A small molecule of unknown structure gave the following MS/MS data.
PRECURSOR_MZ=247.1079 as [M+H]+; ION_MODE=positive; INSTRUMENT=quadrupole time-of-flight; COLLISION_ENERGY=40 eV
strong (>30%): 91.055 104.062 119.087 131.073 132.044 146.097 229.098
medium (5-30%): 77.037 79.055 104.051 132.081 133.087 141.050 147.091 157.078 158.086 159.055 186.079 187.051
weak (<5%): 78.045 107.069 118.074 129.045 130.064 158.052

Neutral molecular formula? C13H14N2O3. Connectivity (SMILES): CC(C)c1ccc(-n2cc(O)c(C(=O)O)n2)cc1.
